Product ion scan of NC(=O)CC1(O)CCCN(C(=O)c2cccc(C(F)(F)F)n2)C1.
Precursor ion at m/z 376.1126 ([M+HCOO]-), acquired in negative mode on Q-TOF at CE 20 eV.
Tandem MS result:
243.0743 33
271.0698 999
330.1075 410
